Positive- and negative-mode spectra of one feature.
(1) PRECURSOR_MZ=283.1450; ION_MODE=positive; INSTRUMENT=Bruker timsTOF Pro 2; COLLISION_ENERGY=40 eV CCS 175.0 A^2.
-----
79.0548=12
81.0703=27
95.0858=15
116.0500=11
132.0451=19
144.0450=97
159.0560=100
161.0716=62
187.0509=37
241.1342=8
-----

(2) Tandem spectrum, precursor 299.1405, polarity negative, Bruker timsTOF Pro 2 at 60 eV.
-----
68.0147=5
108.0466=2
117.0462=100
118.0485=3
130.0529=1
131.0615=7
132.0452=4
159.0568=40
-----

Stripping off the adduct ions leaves 300.1483 from 283.1450 as [M+H-H2O]+, 300.1478 from 299.1405 as [M-H]-.
formula	C17H20N2O3
fragments	from the [M-H]- precursor, 159.0568 C9H7N2O-; 132.0452 C8H6NO-; 131.0615 C8H7N2-; 68.0147 C3H2NO-
smiles	c1cc(NC(=O)CC2(O)CCCCC2)cc(-c2ncco2)c1
